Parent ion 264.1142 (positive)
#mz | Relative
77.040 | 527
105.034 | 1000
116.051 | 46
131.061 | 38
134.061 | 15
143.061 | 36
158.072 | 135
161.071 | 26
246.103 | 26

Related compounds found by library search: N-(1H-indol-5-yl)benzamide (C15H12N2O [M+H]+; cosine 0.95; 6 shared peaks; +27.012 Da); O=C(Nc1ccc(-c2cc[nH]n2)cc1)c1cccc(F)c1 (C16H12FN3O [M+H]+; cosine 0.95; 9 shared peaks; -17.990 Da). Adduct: [M+H]+. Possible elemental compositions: C16H13N3O (+4.0 ppm), C8H14F5N3O (+4.6 ppm), C8H17N5O3S (+6.5 ppm), C13H17N3OS (-8.8 ppm); 17 CHNOPSFCl formulas within 10 ppm. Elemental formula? C16H13N3O. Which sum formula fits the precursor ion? C16H14N3O+. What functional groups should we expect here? amide, benzene ring, pyrazole. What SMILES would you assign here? O=C(Nc1ccc(-c2cc[nH]n2)cc1)c1ccccc1. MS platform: Bruker timsTOF Pro 2. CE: 40 eV.
